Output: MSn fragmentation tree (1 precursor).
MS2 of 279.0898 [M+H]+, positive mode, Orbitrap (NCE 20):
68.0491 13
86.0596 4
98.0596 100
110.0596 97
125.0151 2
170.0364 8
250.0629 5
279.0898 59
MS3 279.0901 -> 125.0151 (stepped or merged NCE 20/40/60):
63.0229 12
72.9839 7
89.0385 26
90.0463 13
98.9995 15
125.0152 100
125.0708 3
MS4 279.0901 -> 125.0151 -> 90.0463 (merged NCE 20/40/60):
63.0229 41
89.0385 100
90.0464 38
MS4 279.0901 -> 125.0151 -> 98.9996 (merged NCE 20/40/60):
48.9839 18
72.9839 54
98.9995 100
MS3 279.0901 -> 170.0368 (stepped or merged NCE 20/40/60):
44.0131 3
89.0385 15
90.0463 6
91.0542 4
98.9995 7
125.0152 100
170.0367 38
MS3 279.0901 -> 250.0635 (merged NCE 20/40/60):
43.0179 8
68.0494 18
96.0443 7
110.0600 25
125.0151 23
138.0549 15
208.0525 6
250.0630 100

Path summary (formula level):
C14H16ClN2O2+ -(C7H10N2O2)-> C7H6Cl+ -(Cl)-> C7H6+
C14H16ClN2O2+ -(C7H10N2O2)-> C7H6Cl+ -(C2H2)-> C5H4Cl+
C14H16ClN2O2+ -(C6H7NO)-> C8H9ClNO+
C14H16ClN2O2+ -(CH3N)-> C13H13ClNO2+
- Top-ranked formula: C14H15ClN2O2
- Which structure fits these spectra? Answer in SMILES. Cc1noc(C)c1CNC(=O)Cc1cccc(Cl)c1
